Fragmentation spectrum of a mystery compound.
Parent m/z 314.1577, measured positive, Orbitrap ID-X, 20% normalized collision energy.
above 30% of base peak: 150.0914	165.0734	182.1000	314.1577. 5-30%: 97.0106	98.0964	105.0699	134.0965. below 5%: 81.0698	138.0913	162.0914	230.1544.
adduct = [M+H]+
formula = C19H23NOS
smiles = Cc1cccc(CC(=O)NCC2(c3ccsc3)CCCC2)c1
